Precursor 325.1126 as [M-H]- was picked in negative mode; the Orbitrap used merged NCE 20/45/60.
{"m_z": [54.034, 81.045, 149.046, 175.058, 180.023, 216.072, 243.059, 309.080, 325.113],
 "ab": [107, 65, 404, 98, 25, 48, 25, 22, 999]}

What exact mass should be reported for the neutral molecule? 326.1201. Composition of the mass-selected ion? C17H17N4OS-. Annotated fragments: 216.072 C12H12N2S-, 81.045 C4H5N2-. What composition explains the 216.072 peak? C12H12N2S-. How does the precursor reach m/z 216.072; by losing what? C5H5N2O. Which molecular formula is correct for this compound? C17H18N4OS. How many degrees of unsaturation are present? 11. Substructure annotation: amide, benzene ring, pyrazole, thiazole. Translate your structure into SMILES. CC(C)c1ccc(-c2csc(NC(=O)c3ccnn3C)n2)cc1.
